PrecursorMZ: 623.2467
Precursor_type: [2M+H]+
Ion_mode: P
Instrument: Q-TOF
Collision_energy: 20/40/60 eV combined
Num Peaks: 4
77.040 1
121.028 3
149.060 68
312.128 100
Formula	C15H21NO4S
Precursor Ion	C30H43N2O8S2+
Smiles	CCOc1cccc(C(=O)N2CCCC(S(C)(=O)=O)C2)c1
